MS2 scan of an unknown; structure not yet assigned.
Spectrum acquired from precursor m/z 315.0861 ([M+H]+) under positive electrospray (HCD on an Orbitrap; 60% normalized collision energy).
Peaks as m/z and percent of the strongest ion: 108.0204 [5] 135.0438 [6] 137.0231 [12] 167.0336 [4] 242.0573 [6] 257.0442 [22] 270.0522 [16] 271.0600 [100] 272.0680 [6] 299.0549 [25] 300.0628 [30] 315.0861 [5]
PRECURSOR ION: C17H15O6+
FRAGMENTS: 300.0628 C16H12O6+; 299.0549 C16H11O6+; 272.0680 C15H12O5+; 271.0600 C15H11O5+; 270.0522 C15H10O5+; 257.0442 C14H9O5+; 242.0573 C14H10O4+; 108.0204 C6H4O2+
FORMULA: C17H14O6
RDBE: 11
GROUPS: phenol, methoxy, benzene ring
SMILES: COc1cc(OC)c2c(=O)cc(-c3ccc(O)c(O)c3)oc2c1
